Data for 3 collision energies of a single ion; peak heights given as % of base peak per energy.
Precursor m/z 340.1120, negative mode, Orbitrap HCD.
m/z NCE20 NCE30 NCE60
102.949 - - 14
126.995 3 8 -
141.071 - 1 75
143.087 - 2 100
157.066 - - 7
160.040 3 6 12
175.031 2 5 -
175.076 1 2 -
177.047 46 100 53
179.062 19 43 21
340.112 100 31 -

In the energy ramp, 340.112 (C20H19ClNO2-) starts as the base peak and 143.087 (C11H11-) ends as it.
Adduct	[M-H]-
Fragments	179.062 C11H12Cl-; 177.047 C11H10Cl-; 160.040 C9H6NO2-; 143.087 C11H11-; 141.071 C11H9-
Formula	C20H20ClNO2
Smiles	CC(=O)c1cccc(NC(=O)C2(c3ccc(Cl)cc3)CCCC2)c1
Name	N-(3-acetylphenyl)-1-(4-chlorophenyl)cyclopentanecarboxamide
